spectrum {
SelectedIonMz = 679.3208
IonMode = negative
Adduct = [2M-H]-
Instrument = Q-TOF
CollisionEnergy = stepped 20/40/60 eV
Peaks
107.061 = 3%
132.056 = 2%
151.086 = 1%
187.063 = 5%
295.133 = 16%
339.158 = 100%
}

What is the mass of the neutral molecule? 340.1648. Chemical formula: C17H20N6O2. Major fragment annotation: 339.158 C17H19N6O2-, 187.063 C9H7N4O-. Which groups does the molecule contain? amide; pyridine; pyrazole. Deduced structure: Cc1ccc2nnc(CNC(=O)c3n[nH]c4c3CC(C)OC4C)n2c1.
